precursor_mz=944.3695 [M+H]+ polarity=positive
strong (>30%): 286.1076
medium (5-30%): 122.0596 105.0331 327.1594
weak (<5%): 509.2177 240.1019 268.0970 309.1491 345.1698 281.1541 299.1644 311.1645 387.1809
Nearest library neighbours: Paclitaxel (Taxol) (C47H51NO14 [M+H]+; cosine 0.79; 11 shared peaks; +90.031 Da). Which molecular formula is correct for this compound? C50H57NO17. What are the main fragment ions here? 286.1076 C16H16NO4+, 122.0596 C7H8NO+, 105.0331 C7H5O+. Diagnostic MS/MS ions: 105.0331 = benzoyl. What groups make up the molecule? ester, amide, ketone, alcohol, glycoside, benzene ring. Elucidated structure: CC(=O)OC12COC1CC(OC1OCC(O)C(O)C1O)C1(C)C(=O)C(O)C3=C(C)C(OC(=O)C(O)C(NC(=O)c4ccccc4)c4ccccc4)CC(O)(C(OC(=O)c4ccccc4)C21)C3(C)C. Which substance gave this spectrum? 10-Deacetyl-7-xylosyl Paclitaxel. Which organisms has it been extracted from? Taxus cuspidata, Taxus baccata, Taxus wallichiana. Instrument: Orbitrap ID-X. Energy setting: NCE 15%.
